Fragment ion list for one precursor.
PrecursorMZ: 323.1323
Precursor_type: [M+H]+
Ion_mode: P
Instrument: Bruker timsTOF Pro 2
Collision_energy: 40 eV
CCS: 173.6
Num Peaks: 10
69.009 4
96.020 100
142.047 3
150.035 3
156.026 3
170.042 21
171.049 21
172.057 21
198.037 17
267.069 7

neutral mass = 322.1241
precursor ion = C15H17F2N4O2+
fragments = 267.069 C11H9F2N4O2+, 198.037 C9H6F2NO2+, 172.057 C8H8F2NO+, 170.042 C8H6F2NO+
neutral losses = C4H8 (butene) to 267.069
formula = C15H16F2N4O2
rdbe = 9
groups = amide, benzene ring, aryl fluoride
smiles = Fc1ccc2c(c1F)OCCN2C(=O)c1ncn(C(C)(C)C)n1
